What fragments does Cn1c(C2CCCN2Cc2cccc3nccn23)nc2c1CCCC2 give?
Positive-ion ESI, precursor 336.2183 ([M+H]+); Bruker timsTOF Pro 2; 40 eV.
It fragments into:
m/z  Abund
336.217  2
200.119  7
189.140  10
177.138  12
176.131  8
161.107  3
149.108  2
137.108  47
131.061  100
